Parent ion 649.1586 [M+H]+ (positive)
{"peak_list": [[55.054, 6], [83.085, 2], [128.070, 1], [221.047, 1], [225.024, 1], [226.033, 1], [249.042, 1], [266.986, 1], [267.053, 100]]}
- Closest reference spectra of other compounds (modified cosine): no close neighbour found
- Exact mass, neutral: 648.1511
- Candidate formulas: C29H34Cl2N6O3S2 (+0.4 ppm), C35H26ClFN6O2S (+0.4 ppm), C22H36ClF2N6O6PS2 (-2.9 ppm), C29H34Cl2F4N4S2 (-3.8 ppm); 608 CHNOPSFCl formulas within 5 ppm
- What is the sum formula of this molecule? C29H34Cl2N6O3S2
- Which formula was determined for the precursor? C29H35Cl2N6O3S2+
- Interpreted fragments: 267.053 C12H12ClN2O3+, 55.054 C4H7+
- what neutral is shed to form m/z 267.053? C17H23ClN4S2
- Which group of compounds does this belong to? Organoheterocyclic compounds > Diazinanes > Piperazines
- Assigned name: Avatrombopag
- SMILES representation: O=C(Nc1nc(-c2cc(Cl)cs2)c(N2CCN(C3CCCCC3)CC2)s1)c1cnc(N2CCC(C(=O)O)CC2)c(Cl)c1
- MS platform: Orbitrap ID-X
- Which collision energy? NCE 45%
